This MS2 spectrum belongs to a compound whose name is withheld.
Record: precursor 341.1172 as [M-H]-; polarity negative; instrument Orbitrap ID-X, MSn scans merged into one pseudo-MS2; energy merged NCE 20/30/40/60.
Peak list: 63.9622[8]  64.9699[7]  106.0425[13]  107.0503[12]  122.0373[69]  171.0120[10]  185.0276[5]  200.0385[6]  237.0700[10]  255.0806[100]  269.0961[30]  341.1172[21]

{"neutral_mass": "342.1249", "precursor_ion": "C15H21N2O5S-", "formula": "C15H22N2O5S", "smiles": "COc1ccc(C)cc1S(=O)(=O)N1CCN(CCC(=O)O)CC1"}
